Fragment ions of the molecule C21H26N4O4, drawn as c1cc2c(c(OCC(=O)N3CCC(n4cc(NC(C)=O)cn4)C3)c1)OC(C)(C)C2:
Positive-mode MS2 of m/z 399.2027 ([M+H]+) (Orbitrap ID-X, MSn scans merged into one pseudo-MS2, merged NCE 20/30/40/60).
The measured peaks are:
67.0541 5
68.0493 13
69.0570 9
70.0649 23
82.0649 6
94.0650 17
96.0442 21
111.0675 15
135.0437 6
145.0646 8
155.0488 6
155.0602 5
195.1239 18
256.1330 100
381.1925 63
399.2046 8
